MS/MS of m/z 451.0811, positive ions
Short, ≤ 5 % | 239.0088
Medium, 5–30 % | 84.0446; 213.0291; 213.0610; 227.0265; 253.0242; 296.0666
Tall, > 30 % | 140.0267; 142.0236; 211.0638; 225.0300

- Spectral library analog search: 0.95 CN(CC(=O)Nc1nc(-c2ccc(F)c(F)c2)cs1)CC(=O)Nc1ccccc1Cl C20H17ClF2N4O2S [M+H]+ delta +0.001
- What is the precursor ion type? [M+H]+
- Formulas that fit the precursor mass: C23H18F4OS2 (+0.7 ppm), C20H17ClF2N4O2S (+2.1 ppm), C21H10N10OS (-4.8 ppm); 388 CHNOPSFCl formulas within 10 ppm
- Determine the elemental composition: C20H17ClF2N4O2S
- Which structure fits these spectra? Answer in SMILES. CN(CC(=O)Nc1nc(-c2cc(F)ccc2F)cs1)CC(=O)Nc1ccccc1Cl
- Instrument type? Bruker timsTOF Pro 2
- Energy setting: 40 eV
- CCS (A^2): 203.8
